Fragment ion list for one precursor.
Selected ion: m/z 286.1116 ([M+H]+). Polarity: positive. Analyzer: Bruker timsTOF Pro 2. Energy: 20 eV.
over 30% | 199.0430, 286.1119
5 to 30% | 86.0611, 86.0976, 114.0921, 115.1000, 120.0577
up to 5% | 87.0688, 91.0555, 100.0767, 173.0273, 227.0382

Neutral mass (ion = [M+H]+): 286.1116 - 1.0073 = 285.1043 Da.
formula_candidates=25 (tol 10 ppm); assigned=C13H19NO4S; error=+3.0 ppm; rdbe=5
Explaining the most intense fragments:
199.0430 C9H11O3S+, loss of C4H9NO
120.0577 C8H8O+, loss of C5H12NO3S
115.1000 C6H13NO+, loss of C7H7O3S
114.0921 C6H12NO+, loss of C7H8O3S
86.0976 C5H12N+, loss of C8H8O4S
Cleaved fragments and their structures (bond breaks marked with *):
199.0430 *C(C)Oc1ccc(S(C)(=O)=O)cc1
120.0577 *c1ccc(OC(*)C)cc1
115.1000 *C(C)C(=O)NCCC
114.0921 *C(C)C(=O)NCCC
Note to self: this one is CS(=O)(=O)c1ccc(OC(C)C(=O)NCCC)cc1, C13H19NO4S.
